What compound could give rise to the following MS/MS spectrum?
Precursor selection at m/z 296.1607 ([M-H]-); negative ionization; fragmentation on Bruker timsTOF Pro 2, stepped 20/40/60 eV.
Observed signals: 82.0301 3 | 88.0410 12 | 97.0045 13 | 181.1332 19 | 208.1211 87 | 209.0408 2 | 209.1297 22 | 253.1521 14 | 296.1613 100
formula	C14H23N3O4
smiles	COCc1nn(CC(=O)NC2CCCC(C)C2C)c(=O)o1
